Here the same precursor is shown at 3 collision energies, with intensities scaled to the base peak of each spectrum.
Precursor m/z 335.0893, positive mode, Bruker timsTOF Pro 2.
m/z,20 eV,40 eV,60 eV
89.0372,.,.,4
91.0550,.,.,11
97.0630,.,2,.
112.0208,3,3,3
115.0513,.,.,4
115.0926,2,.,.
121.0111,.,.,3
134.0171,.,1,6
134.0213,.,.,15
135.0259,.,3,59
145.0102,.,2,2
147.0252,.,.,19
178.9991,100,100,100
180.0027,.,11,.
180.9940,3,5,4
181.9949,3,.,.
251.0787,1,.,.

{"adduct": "[M+H]+", "fragments": "178.9991 C9H7S2+", "formula": "C16H18N2O2S2", "smiles": "O=C(NC(c1cccs1)c1cccs1)NC1CC2CCC1O2", "name": "3-[bis(thiophen-2-yl)methyl]-1-{7-oxabicyclo[2.2.1]heptan-2-yl}urea"}
